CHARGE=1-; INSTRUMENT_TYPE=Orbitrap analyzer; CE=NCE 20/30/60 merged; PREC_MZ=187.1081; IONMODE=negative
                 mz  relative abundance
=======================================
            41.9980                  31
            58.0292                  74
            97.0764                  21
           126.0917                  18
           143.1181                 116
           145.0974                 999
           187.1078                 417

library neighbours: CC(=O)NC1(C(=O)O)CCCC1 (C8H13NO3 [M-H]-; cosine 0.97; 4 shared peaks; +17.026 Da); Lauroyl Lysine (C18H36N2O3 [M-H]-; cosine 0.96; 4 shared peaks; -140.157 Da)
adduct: [M-H]-
candidate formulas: C8H16N2O3 (-3.8 ppm)
formula: C8H16N2O3
fragments: 145.0974 C6H13N2O2-; 143.1181 C7H15N2O-; 58.0292 C2H4NO-; 41.9980 CNO-
diagnostic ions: 41.9980 = cyanate
class: Organic acids and derivatives / Carboxylic acids and derivatives
smiles: CC(=O)NC(CCCCN)C(=O)O
